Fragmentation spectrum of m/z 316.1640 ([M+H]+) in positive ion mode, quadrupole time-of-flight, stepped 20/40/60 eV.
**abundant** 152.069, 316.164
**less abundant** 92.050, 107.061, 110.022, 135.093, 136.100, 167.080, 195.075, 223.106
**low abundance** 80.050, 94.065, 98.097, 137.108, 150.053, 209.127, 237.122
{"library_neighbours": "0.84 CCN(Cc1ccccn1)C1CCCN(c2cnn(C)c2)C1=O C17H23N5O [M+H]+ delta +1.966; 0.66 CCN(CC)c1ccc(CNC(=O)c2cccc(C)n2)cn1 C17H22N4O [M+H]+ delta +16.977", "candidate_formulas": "C15H20F3N3O (+2.8 ppm), C10H21N9OS (-7.2 ppm), C11H27Cl2N5O (-8.1 ppm); 31 CHNOPSFCl formulas within 10 ppm", "formula": "C15H20F3N3O", "smiles": "CCN(Cc1ccccn1)C1CCCN(CC(F)(F)F)C1=O"}
